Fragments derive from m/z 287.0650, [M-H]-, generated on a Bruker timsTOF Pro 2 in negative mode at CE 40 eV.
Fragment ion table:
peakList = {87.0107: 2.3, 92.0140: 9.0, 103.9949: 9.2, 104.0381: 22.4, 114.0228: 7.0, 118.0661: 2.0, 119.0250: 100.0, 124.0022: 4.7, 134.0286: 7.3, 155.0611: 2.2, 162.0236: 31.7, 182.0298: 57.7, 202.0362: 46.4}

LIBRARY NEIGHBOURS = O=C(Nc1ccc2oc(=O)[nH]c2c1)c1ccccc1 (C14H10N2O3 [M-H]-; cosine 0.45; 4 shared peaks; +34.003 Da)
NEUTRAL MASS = 288.0722
FORMULA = C12H11F3N2O3
SMILES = C=CCN(CC(F)(F)F)C(=O)c1ccnc(C(=O)O)c1
